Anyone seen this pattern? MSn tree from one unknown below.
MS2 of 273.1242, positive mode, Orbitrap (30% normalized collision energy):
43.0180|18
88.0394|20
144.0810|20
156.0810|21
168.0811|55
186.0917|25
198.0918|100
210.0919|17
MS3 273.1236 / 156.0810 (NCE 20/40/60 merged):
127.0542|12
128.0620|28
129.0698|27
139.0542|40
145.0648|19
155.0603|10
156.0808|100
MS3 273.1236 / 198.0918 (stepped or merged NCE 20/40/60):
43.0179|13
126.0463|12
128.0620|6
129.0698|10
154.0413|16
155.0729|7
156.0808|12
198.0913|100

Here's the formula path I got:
C15H17N2O3+, minus C4H7NO3 gives C11H10N+
C15H17N2O3+, minus C2H5NO2 gives C13H12NO+
In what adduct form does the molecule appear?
[M+H]+
Based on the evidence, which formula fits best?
C15H16N2O3
Name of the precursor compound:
L-ANAP
Translate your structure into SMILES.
CC(=O)c1ccc2cc(NCC(N)C(=O)O)ccc2c1
